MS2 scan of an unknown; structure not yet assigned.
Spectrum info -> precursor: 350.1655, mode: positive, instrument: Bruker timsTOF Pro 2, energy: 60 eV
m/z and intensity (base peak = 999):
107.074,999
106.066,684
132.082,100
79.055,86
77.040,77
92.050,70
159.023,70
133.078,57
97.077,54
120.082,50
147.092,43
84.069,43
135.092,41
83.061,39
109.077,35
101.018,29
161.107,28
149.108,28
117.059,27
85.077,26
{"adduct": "[M+H]+", "precursor_ion": "C16H24N5O2S+", "fragments": "132.082 C9H10N+, 107.074 C7H9N+, 106.066 C7H8N+, 92.050 C6H6N+, 77.040 C6H5+", "formula": "C16H23N5O2S", "groups": "tertiary amine; sulfonamide; pyridine; piperazine; imidazole", "smiles": "C(c1ncccc1C)N1CCN(S(=O)(=O)c2cn(C)c(C)n2)CC1"}
